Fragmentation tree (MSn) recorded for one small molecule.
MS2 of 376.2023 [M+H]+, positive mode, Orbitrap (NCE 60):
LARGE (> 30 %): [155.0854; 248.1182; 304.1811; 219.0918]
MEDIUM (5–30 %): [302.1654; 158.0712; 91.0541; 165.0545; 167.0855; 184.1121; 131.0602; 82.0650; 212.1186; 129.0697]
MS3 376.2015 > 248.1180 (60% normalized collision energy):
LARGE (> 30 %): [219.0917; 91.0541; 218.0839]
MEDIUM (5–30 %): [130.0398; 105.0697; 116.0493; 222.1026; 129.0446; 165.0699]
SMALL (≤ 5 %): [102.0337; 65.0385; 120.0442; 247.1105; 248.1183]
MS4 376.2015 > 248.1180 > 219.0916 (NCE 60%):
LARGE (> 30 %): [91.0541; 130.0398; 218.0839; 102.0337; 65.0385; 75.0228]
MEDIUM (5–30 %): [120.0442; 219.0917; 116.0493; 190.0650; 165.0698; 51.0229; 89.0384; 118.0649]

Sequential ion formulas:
C23H26N3O2+ -(C7H12O2)-> C16H14N3+ -(CH3N)-> C15H11N2+
- Determine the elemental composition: C23H25N3O2
- Structural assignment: CCOC(=O)c1nc(N2CCC(Cc3ccccc3)CC2)c2ccccc2n1
